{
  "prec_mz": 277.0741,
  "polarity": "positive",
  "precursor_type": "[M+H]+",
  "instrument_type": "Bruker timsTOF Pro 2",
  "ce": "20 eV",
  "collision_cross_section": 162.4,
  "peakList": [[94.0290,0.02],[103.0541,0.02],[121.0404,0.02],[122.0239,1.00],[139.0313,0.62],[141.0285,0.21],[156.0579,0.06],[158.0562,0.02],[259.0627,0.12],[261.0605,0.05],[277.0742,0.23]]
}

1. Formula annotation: C14H13ClN2O2
2. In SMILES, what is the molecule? O=C(NCCc1ccc(Cl)cc1)c1cccnc1O
